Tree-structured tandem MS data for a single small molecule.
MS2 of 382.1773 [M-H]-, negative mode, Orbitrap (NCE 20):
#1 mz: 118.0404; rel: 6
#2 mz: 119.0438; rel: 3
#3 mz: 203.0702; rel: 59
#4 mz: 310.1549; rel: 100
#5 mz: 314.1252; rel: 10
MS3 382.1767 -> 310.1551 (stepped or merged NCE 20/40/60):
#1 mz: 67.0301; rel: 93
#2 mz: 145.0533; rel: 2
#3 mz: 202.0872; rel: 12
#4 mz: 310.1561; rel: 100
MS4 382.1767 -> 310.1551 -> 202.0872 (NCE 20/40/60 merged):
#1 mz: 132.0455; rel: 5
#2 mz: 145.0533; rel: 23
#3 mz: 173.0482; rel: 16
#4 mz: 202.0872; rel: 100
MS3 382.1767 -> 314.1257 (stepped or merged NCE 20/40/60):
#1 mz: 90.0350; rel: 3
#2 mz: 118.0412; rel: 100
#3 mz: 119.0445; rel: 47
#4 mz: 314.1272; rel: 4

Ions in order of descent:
C21H24N3O4- -(C3H4O2)-> C18H20N3O2- -(C6H8N2)-> C12H12NO2-
What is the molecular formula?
C21H25N3O4
Which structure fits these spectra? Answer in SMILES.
C(CC)c1cc(=O)oc2cc(OC(C)C(=O)NCCCn3ccnc3)ccc12
